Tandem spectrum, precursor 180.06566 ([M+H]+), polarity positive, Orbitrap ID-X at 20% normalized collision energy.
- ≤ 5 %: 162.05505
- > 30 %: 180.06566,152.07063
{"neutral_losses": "CO (carbon monoxide) to 152.07063", "formula": "C9H9NO3", "smiles": "O=C(O)c1cc2c(cn1)OCCC2"}
